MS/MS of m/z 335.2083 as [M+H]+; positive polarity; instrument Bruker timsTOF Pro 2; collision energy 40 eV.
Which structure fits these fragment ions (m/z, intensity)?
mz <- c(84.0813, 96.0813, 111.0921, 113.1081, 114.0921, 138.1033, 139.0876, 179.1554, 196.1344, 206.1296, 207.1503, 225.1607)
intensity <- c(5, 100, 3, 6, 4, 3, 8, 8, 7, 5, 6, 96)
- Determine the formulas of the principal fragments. 225.1607 C12H21N2O2+; 196.1344 C11H18NO2+; 179.1554 C11H19N2+; 139.0876 C7H11N2O+; 96.0813 C6H10N+
- Do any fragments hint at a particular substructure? 84.0813 = tetrahydropyridinium (piperidine type)
- What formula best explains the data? C17H26N4O3
- Rings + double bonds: 7
- Report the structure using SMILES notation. O=C(NC1CCCN(Cc2noc(C3CC3)n2)C1)C1(O)CCCC1
